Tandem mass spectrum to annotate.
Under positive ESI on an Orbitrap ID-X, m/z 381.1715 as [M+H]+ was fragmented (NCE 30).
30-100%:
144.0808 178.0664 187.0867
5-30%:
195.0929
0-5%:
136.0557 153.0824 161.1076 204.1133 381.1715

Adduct [M+H]+ -> M = 381.1715 - 1.0073 = 380.1642 Da
Formula: C21H21FN4O2, -1.7 ppm, RDBE 13 (one of 48 candidates at 5 ppm).
Assign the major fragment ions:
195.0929 C10H12FN2O+, loss of C11H10N2O
187.0867 C11H11N2O+, loss of C10H11FN2O
178.0664 C10H9FNO+, loss of C11H13N3O
144.0808 C10H10N+, loss of C11H12FN3O2
Structural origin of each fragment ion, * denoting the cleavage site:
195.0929 *NC1CC(=O)N(c2ccc(F)cc2)C1
187.0867 *C(=O)NCCc1c[nH]c2ccccc12
178.0664 *C1CC(=O)N(c2ccc(F)cc2)C1
144.0808 *CCc1c[nH]c2ccccc12
Identified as O=C(NCCc1c[nH]c2ccccc12)NC1CC(=O)N(c2ccc(F)cc2)C1 (molecular formula C21H21FN4O2).
